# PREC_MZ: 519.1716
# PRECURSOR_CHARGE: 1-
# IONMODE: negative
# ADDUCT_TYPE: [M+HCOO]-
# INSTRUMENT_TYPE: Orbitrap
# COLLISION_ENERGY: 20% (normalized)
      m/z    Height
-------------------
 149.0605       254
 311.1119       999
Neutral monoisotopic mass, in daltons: 474.1737. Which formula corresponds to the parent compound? C21H30O12. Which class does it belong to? Organooxygen compounds / Carbohydrates and carbohydrate conjugates. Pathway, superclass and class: Shikimates and Phenylpropanoids > Phenylpropanoids (C6-C3). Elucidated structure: C=CCc1ccc(OC2OC(CO)C(O)C(O)C2O)c(OC2OC(CO)C(O)C(O)C2O)c1. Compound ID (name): 3,4-Dihydroxyallylbenzene 3,4-di-O-glucoside. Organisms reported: Piper retrofractum, Alpinia officinarum.
